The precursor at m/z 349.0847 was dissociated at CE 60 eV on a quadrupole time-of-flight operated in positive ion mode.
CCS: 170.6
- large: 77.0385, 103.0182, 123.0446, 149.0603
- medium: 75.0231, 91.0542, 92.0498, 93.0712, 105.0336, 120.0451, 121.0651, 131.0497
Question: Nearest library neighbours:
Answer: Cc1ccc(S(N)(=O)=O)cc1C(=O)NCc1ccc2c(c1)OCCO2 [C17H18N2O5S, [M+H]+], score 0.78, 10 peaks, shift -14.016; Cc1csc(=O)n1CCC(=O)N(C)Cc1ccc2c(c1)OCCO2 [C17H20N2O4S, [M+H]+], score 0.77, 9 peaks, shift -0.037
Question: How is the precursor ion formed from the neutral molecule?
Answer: [M+H]+
Question: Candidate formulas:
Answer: C16H16N2O5S (-1.6 ppm), C11H15Cl2FN8 (-1.9 ppm), C12H23F2O3PS2 (-5.8 ppm), C11H17ClF4N4S (-7.0 ppm), C16H16F4O2S (-9.5 ppm); 113 CHNOPSFCl formulas within 10 ppm
Question: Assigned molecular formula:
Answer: C16H16N2O5S
Question: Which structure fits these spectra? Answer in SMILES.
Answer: NC(=O)c1ccc(S(=O)(=O)NCc2ccc3c(c2)OCCO3)cc1
